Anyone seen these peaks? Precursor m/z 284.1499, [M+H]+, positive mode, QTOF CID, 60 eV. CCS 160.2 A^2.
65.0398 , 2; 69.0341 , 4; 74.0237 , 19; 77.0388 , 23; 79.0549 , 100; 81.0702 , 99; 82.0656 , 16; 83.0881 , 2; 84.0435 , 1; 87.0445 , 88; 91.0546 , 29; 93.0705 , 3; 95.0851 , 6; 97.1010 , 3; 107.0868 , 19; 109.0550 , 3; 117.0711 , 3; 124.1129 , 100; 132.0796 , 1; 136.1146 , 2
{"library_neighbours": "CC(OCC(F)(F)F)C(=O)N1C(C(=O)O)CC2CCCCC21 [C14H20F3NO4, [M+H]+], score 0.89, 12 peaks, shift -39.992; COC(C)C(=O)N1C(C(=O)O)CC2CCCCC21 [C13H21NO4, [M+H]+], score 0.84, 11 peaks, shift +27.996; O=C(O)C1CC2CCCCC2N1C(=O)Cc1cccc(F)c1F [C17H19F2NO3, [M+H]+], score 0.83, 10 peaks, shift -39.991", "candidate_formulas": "C14H21NO5 (+2.3 ppm), C15H17N5O (-2.4 ppm), C8H22N5O4P (+5.9 ppm), C13H22N3O2P (-8.3 ppm), C11H25NO5S (-9.6 ppm); 15 CHNOPSFCl formulas within 10 ppm", "formula": "C14H21NO5", "groups": "carboxylic acid; amide; pyrrolidine", "smiles": "O=C(O)C1CC2CCCCC2N1C(=O)C1COCCO1"}
